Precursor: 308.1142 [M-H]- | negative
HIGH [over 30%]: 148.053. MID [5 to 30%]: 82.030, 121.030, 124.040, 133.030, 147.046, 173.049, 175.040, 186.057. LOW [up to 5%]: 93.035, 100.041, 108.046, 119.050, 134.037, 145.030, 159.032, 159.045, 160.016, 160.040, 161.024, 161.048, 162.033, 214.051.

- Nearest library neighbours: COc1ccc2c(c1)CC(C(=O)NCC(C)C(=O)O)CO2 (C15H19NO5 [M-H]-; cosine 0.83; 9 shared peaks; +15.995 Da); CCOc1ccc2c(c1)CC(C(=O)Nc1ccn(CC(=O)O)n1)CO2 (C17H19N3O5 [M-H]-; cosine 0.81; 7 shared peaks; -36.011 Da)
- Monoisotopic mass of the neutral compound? 309.1212
- Which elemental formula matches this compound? C15H19NO6
- Best-matching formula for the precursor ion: C15H18NO6-
- What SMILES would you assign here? COc1ccc2c(c1)CC(C(=O)NCC(C)(O)C(=O)O)CO2
- Name: 2-hydroxy-3-[(6-methoxy-3,4-dihydro-2H-1-benzopyran-3-yl)formamido]-2-methylpropanoic acid
- Instrument: Bruker timsTOF Pro 2
- CE: 60 eV
- CCS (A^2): 176.2
